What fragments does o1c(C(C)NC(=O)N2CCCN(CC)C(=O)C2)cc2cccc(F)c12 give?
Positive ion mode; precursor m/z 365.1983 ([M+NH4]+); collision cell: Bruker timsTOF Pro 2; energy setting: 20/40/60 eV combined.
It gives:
mass|Abundance (%)
189.1459|7
163.0567|100
163.0527|17
143.1191|57
136.0211|7
CCS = 261.7
